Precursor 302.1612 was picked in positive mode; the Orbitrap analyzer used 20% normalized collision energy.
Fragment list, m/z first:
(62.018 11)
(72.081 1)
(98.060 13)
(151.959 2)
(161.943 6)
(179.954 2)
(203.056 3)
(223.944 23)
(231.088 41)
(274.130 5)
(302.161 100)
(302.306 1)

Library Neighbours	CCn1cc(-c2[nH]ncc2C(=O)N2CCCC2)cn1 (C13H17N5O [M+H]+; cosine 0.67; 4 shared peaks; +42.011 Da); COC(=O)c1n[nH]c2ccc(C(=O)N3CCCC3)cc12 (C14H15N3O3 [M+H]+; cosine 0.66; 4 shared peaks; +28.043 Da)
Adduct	[M+H]+
Candidate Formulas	C15H19N5O2 (+0.2 ppm), C11H24FNO7 (+0.8 ppm), C15H27NOS2 (+1.7 ppm), C10H20ClN9 (+3.0 ppm), C9H25Cl2N7 (-3.1 ppm); 11 CHNOPSFCl formulas within 5 ppm
Formula	C15H19N5O2
Precursor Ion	C15H20N5O2+
Neutral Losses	C2H4 (ethylene) to 274.130; C4H9N (pyrrolidine) to 231.088
Rdbe	9
Groups	amide; pyrrolidine; pyrazole
Smiles	CCOc1ccc(-n2ncc(C(=O)N3CCCC3)c2C)nn1
